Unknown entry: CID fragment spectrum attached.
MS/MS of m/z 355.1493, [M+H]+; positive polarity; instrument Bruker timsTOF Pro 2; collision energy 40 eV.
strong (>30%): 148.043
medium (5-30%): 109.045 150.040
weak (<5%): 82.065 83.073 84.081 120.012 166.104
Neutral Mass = 354.1413
Precursor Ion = C17H24FN2O3S+
Fragments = 148.043 C5H10NO2S+, 109.045 C7H6F+, 83.073 C5H9N+
Diagnostic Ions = 109.045 = fluorobenzyl
Formula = C17H23FN2O3S
Rdbe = 7
Groups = amide; tertiary amine; benzene ring; aryl fluoride
Name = N-cyclopropyl-N-[(2-fluorophenyl)methyl]-2-(4-methyl-1,1-dioxo-1lambda6-thiomorpholin-3-yl)acetamide
Smiles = CN1CCS(=O)(=O)CC1CC(=O)N(Cc1ccccc1F)C1CC1
